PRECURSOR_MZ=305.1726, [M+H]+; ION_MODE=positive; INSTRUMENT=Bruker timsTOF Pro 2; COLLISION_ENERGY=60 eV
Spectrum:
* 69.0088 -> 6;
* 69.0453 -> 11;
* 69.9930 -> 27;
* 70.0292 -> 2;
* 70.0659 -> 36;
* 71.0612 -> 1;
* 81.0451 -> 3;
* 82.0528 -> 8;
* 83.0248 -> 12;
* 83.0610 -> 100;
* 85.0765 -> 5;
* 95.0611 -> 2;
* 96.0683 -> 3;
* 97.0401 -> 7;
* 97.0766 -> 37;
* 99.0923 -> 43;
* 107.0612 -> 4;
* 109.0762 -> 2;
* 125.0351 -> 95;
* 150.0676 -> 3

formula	C14H20N6O2
groups	tertiary amine, urea, piperazine, imidazole
smiles	Cc1cc(NC(=O)N2CCN(C)C(c3nccn3C)C2)no1
name	4-methyl-N-(5-methyl-1,2-oxazol-3-yl)-3-(1-methyl-1H-imidazol-2-yl)piperazine-1-carboxamide
